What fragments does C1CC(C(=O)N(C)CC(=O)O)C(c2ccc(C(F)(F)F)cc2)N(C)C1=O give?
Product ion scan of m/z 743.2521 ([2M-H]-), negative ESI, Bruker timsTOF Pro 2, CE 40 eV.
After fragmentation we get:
371.122|100 "C17H18F3N2O4-";327.133|26 "C16H18F3N2O2-";270.111|11 "C14H15F3NO-";254.080|9 "C13H11F3NO-"
Ion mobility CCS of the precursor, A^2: 254.1
